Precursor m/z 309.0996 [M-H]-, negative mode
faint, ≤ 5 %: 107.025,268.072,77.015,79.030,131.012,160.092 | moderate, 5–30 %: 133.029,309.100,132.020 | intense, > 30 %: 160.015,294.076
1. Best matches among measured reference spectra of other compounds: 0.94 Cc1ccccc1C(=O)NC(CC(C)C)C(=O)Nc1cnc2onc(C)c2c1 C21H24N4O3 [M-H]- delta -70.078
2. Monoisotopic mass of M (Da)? 310.1066
3. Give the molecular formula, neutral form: C16H14N4O3
4. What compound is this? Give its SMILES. Cc1noc2ncc(NC(=O)CNC(=O)c3ccccc3)cc12
5. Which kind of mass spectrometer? Bruker timsTOF Pro 2
6. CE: 20/40/60 eV combined
7. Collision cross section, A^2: 177.5
